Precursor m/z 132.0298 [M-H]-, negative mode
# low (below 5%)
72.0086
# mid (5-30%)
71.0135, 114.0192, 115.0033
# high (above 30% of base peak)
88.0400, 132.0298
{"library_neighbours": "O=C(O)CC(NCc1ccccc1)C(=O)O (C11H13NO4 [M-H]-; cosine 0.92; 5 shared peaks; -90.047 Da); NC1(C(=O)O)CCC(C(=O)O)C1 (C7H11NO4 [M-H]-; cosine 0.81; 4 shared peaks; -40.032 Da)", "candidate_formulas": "C4H7NO4 (-3.2 ppm)", "formula": "C4H7NO4", "fragments": "115.0033 C4H3O4-; 88.0400 C3H6NO2-; 71.0135 C3H3O2-", "np_class": "Amino acids and Peptides > Small peptides", "smiles": "NC(CC(=O)O)C(=O)O", "reported_from": "Caenorhabditis elegans, Homo sapiens, Escherichia coli, Chondria armata and others", "instrument": "Orbitrap ID-X, MSn scans merged into one pseudo-MS2", "collision_energy": "NCE 20/30/40/60 merged"}
